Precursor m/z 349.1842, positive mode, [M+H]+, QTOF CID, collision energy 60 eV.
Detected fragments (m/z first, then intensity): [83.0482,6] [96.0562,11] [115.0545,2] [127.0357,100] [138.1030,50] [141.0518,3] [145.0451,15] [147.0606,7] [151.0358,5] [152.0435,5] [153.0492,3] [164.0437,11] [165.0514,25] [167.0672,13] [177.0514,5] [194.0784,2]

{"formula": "C18H22F2N4O", "smiles": "OC1CC(c2ccc(F)c(F)c2)N(Cc2nnc3n2CCCCC3)C1"}
